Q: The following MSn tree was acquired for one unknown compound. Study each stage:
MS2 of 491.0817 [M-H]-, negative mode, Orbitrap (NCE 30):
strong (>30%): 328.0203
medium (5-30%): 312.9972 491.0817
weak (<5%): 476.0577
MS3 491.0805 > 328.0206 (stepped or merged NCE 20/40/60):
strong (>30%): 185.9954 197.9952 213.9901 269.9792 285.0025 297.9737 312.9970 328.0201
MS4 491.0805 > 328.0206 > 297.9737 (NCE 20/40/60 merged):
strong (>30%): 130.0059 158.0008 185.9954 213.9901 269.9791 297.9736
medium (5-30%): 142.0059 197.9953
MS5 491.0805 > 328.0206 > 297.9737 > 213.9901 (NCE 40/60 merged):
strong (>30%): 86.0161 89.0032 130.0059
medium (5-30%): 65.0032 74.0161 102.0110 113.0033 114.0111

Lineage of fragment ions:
C22H19O13- -(C6H11O5)-> C16H8O8- -(C2H6)-> C14H2O8-
FORMULA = C22H20O13
CLASS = Hydrolyzable tannins
NAME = 3,3'-Di-O-Methylellagic Acid 4'-Glucoside
SMILES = c12oc(=O)c3cc(OC4OC(CO)C(O)C(O)C4O)c(OC)c4oc(=O)c(cc(O)c1OC)c2c43
REPORTED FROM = Tamarix senegalensis, Tamarix nilotica and 1 more
